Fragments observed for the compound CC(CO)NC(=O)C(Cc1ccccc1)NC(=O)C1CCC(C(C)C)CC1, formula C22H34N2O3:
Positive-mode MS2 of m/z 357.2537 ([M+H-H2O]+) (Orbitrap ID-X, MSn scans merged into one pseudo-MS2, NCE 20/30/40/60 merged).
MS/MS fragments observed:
# above 30% of base peak
120.0805 / 357.2529 / 103.0540
# 5-30%
77.0384 / 166.0857 / 95.0490 / 91.0541 / 205.1332 / 272.1997 / 125.1316
